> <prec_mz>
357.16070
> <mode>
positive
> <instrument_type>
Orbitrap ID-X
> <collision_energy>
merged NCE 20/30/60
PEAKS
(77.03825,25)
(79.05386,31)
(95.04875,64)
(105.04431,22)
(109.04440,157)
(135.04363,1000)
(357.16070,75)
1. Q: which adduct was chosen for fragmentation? [M+H]+
2. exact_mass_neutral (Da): 356.1536
3. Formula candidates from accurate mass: C20H21FN2O3 (-0.6 ppm), C16H20N8S (+0.7 ppm), C17H25ClF4O (+1.2 ppm), C14H22FN6O2P (+2.3 ppm); 34 CHNOPSFCl formulas within 5 ppm
4. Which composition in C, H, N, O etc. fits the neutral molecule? C20H21FN2O3
5. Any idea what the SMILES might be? COc1ccccc1C(=O)NCC1CC(=O)N(Cc2ccc(F)cc2)C1
